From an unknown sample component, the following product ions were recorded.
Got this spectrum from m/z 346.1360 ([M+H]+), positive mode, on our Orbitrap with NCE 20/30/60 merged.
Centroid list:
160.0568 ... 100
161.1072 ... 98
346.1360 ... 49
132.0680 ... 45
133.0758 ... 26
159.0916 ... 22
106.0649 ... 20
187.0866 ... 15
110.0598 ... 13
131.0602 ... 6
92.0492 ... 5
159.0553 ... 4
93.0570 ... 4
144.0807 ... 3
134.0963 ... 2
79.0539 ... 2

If [M+H]+ is correct, the neutral compound is 346.1360 - 1.0073 = 345.1287 Da.
Formula: C18H17F2N3O2, -0.5 ppm, RDBE 11 (one of 35 candidates at 5 ppm).
Which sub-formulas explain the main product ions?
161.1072 C10H13N2+, loss of C8H5F2NO2
160.0568 C7H8F2NO+, loss of C11H10N2O
159.0916 C10H11N2+, loss of C8H7F2NO2
133.0758 C8H9N2+, loss of C10H9F2NO2
132.0680 C8H8N2+, loss of C10H10F2NO2
Fragment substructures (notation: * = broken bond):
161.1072 *Nc1cn(CC)c2ccccc12
160.0568 *Nc1ccc(OC(F)F)cc1
159.0916 *Nc1cn(CC)c2ccccc12
133.0758 *Nc1cn(*)c2ccccc12
The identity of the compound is CCn1cc(NC(=O)Nc2ccc(OC(F)F)cc2)c2ccccc21, formula C18H17F2N3O2.
